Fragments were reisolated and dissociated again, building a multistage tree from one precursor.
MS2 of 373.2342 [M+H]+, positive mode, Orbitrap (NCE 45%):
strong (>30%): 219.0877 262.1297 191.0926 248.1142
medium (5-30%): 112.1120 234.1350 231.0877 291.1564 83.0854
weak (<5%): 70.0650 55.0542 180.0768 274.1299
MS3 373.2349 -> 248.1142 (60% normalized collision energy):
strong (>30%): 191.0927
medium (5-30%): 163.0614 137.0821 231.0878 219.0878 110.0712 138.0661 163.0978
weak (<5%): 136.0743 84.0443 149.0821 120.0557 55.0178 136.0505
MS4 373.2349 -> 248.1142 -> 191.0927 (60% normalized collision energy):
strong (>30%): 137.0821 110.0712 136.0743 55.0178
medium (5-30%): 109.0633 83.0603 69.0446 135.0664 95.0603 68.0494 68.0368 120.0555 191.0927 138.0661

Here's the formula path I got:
C19H29N6O2+ -(C8H15N)-> C11H14N5O2+ -(C2H3NO)-> C9H11N4O+
Q: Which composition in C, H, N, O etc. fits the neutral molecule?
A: C19H28N6O2
Q: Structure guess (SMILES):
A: O=C(Nc1cnc(N2CCNCC2)nc1)C1CC(=O)N(C2CCCCC2)C1
